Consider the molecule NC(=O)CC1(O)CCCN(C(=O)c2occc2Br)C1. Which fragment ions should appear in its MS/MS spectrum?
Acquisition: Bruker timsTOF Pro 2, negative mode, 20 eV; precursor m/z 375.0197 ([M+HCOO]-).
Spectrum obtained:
Major (>30%):
270.983 269.975
Moderate (5-30%):
329.012 78.917
Ion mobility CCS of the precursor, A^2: 170.8
